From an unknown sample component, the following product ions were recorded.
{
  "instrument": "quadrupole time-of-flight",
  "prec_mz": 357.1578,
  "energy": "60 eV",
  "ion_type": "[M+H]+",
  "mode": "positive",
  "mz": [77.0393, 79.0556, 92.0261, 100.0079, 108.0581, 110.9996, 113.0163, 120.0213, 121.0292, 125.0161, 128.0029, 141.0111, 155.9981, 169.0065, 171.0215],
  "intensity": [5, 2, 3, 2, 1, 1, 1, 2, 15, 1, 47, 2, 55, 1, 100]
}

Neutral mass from [M+H]+: 357.1578 - 1.0073 = 356.1505 Da.
formula_candidates=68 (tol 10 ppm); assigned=C17H25ClN2O4; error=+0.7 ppm; rdbe=6
The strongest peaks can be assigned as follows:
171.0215 C8H8ClO2+, loss of C9H18N2O2
155.9981 C7H5ClO2+, loss of C10H21N2O2
128.0029 C6H5ClO+, loss of C11H21N2O3
121.0292 C7H5O2+, loss of C10H21ClN2O2
77.0393 C6H5+, loss of C11H21ClN2O4; phenyl
Substructure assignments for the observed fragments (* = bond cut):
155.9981 *Oc1c(Cl)cc(*)cc1OC
Annotation: CCOc1c(Cl)cc(CN2CCCC2(COC)C(N)=O)cc1OC, C17H25ClN2O4
